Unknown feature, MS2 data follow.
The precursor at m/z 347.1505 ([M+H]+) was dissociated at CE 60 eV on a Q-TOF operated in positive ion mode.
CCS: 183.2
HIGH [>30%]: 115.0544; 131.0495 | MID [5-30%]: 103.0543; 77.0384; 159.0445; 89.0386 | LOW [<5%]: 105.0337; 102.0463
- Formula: C20H18N4O2
- Elucidated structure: N#Cc1ccnc(N2CCN(C(=O)C3=Cc4ccccc4OC3)CC2)c1
